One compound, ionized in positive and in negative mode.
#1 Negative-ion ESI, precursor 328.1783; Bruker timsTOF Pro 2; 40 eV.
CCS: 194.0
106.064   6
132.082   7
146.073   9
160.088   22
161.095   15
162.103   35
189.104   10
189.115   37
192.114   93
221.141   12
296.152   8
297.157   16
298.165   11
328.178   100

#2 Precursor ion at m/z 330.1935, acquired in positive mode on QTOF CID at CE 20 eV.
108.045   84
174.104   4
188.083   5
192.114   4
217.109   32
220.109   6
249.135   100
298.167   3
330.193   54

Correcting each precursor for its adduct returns 329.1856 from 328.1783 as [M-H]-; 329.1862 from 330.1935 as [M+H]+.
Formula	C17H23N5O2
Fragments	from the [M+H]+ precursor, 249.135 C12H17N4O2+, 220.109 C11H14N3O2+, 217.109 C11H13N4O+, 188.083 C10H10N3O+, 108.045 C6H6NO+
Smiles	COCc1n[nH]c(C2CN(C(=O)c3cccn3C)CC2C2CC2)n1
